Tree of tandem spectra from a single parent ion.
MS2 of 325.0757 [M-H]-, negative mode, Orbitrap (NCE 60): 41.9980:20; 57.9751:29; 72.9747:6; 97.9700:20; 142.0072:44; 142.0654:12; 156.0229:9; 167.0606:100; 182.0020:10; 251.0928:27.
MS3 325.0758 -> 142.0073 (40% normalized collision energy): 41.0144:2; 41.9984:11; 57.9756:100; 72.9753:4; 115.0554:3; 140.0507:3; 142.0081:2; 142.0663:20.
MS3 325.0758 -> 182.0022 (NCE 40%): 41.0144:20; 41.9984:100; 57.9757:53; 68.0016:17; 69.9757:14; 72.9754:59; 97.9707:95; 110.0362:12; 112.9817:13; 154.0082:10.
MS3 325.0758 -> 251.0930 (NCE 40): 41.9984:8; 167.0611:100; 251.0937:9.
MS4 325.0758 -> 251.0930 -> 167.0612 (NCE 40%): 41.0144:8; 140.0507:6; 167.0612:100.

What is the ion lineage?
C16H13N4O2S- -(C12H9NO)-> C4H4N3OS-
C16H13N4O2S- -(C10H9N)-> C6H4N3O2S-
What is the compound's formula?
C16H14N4O2S
Enter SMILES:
Cc1n[nH]c(SCC(=O)Nc2ccc3ccccc3c2)nc1=O
